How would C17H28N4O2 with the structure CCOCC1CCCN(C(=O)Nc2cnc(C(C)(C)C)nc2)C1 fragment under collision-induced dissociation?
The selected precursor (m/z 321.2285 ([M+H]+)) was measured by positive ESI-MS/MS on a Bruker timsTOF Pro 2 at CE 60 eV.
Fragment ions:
- weak [≤ 5 %]: 98.0972 134.0357 151.0870
- medium [5–30 %]: 95.0252 135.0447 137.0716
- strong [> 30 %]: 122.0363 148.0513 162.0671 163.0748 178.0981
